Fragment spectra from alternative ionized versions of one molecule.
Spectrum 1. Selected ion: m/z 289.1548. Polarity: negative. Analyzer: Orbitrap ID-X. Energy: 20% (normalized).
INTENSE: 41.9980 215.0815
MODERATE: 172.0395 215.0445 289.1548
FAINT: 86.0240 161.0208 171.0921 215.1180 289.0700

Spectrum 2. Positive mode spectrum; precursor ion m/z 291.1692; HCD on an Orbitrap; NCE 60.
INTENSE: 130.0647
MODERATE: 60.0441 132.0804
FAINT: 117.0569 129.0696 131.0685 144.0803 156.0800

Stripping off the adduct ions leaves 290.1621 from 289.1548 as [M-H]-, 290.1619 from 291.1692 as [M+H]+.
- Neutral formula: C16H22N2O3
- Assign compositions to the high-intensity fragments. from the [M+H]+ precursor, 132.0804 C9H10N+; 130.0647 C9H8N+; 60.0441 C2H6NO+
- What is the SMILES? c12ccccc1[nH]cc2CC(CO)NC(=O)OC(C)(C)C
- Known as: Boc-d-tryptophanol
